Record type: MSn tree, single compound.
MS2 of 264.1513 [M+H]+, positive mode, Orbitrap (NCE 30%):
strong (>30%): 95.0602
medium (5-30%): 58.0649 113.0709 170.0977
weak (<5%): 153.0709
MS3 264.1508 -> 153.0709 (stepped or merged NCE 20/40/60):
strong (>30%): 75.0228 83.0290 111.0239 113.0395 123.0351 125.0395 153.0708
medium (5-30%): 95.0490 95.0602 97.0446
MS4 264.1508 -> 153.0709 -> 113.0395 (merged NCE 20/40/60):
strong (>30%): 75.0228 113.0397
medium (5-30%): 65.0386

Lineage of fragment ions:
C14H19FN3O+ -(C5H9N3)-> C9H10FO+ -(C3H4)-> C6H6FO+
{"formula": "C14H18FN3O", "smiles": "Cc1cc(CNC(C)COc2ccc(F)cc2)n[nH]1"}
